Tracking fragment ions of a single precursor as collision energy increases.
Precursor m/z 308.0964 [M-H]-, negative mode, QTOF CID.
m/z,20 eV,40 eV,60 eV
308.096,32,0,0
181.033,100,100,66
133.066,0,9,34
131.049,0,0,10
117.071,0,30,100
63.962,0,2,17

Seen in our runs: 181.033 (C9H9O2S-) tops the low-energy scan, 117.071 (C9H9-) tops the high-energy scan.
Exercise: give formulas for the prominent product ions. 181.033 C9H9O2S-; 117.071 C9H9-; 63.962 O2S-
Which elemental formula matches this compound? C15H19NO4S
What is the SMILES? CC1CCN(S(=O)(=O)c2ccc3c(c2)CCC3)C1C(=O)O
